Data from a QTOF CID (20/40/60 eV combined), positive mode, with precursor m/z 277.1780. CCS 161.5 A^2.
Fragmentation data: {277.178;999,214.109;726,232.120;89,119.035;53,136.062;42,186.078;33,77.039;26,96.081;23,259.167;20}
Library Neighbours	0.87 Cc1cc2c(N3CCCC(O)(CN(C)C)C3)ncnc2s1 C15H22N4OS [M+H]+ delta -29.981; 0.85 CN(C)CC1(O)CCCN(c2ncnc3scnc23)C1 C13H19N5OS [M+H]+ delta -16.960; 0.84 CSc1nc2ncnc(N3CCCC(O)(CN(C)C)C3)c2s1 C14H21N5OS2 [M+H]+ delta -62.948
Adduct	[M+H]+
Neutral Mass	276.1699
Candidate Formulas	C13H20N6O (+3.1 ppm), C12H25ClN4O (-3.5 ppm), C18H22F2 (+6.4 ppm), C8H20F4N6 (+7.8 ppm), C12H24N2O5 (+8.0 ppm); 12 CHNOPSFCl formulas within 10 ppm
Formula	C13H20N6O
Fragments	232.120 C11H14N5O+; 214.109 C11H12N5+; 186.078 C9H8N5+; 136.062 C5H6N5+; 119.035 C5H3N4+
Neutral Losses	C2H7N (dimethylamine or ethylamine) to 232.120
Smiles	N1(c2ncnc3[nH]ncc23)CCCC(O)(CN(C)C)C1
